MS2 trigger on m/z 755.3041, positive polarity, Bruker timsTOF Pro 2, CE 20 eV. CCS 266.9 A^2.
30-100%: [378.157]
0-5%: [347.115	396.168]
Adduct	[2M+H]+
Fragments	378.157 C20H20N5O3+; 347.115 C19H15N4O3+
Formula	C20H19N5O3
Rdbe	14
Groups	amide; benzene ring; pyrazole
Smiles	CNC(=O)c1ccc(C)c(NC(=O)c2cc(C(N)=O)n(-c3ccccc3)n2)c1
